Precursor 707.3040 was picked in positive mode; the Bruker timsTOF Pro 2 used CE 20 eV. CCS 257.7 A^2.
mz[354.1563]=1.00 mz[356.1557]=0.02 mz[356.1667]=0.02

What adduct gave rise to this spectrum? [2M+H]+
Neutral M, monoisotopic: 353.1488
Which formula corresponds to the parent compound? C18H19N5O3
